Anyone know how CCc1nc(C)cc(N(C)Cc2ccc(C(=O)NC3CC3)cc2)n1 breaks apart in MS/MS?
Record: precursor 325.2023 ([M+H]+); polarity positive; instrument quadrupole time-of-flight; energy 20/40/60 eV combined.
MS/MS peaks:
90.047; 13
91.055; 12
118.042; 10
119.086; 18
121.077; 8
122.085; 7
128.063; 7
129.070; 7
146.097; 18
150.103; 14
152.119; 9
225.126; 15
240.150; 12
268.145; 22
325.203; 100
Ion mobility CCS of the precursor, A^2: 192.3
